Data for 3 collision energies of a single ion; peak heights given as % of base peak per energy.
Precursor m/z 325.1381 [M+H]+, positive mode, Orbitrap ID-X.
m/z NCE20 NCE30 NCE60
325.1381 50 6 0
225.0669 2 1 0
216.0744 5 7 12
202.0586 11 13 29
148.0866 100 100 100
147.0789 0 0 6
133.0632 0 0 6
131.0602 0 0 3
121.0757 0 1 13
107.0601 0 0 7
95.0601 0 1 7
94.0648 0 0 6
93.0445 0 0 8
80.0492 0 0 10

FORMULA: C14H15F3N6
SMILES: FC(F)(F)c1ccnc(N(C)C2CN(c3ccc(C)nn3)C2)n1
NAME: N-methyl-N-[1-(6-methylpyridazin-3-yl)azetidin-3-yl]-4-(trifluoromethyl)pyrimidin-2-amine
